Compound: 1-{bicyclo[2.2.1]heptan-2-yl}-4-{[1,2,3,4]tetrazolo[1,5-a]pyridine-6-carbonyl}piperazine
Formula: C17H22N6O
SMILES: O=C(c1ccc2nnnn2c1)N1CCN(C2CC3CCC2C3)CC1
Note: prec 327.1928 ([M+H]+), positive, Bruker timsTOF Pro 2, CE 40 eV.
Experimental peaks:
tall (over 30%): [119.0246, 95.0863]
medium (5 to 30%): [162.0667, 124.1125, 93.0704, 87.0920]
short (up to 5%): [205.1089, 188.0828, 179.1549, 121.0399, 91.0545, 91.0294, 77.0393, 67.0546]
Collision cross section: 184.7
